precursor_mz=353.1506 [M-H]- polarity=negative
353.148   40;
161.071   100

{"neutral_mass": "354.1580", "formula": "C20H22N2O4", "rdbe": "11", "groups": "amide; lactam; methoxy; benzene ring", "smiles": "COc1cccc(CCC(=O)NC2Cc3ccccc3NC2=O)c1OC", "instrument": "Orbitrap ID-X", "collision_energy": "20% (normalized)"}
